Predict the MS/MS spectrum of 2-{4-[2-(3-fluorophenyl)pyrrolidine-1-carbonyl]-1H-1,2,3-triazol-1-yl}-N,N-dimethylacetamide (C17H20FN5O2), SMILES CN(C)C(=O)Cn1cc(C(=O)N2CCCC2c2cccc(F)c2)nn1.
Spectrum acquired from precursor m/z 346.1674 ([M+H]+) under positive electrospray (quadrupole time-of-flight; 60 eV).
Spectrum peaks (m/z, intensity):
m/z 109.045 (I=100) [C7H6F+]
m/z 121.045 (I=32) [C8H6F+]
m/z 148.057 (I=26) [C9H7FN+]
m/z 86.061 (I=24) [C4H8NO+]
m/z 128.050 (I=23)
m/z 101.039 (I=22)
m/z 149.076 (I=18) [C10H10F+]
m/z 134.053 (I=17) [C9H7F+]
m/z 133.045 (I=15) [C9H6F+]
m/z 188.087 (I=13)
m/z 147.060 (I=13) [C10H8F+]
m/z 216.083 (I=12)
m/z 146.053 (I=12) [C10H7F+]
m/z 82.030 (I=12)
m/z 162.072 (I=11) [C10H9FN+]
m/z 128.062 (I=10)
m/z 129.071 (I=8)
m/z 168.082 (I=8)
m/z 161.063 (I=8) [C10H8FN+]
m/z 127.055 (I=7)
